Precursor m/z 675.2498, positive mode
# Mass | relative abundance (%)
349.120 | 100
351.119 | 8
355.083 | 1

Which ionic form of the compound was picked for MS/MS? [2M+Na]+. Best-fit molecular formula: C15H22N2O4S. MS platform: Bruker timsTOF Pro 2. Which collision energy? 20/40/60 eV combined. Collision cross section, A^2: 258.9.
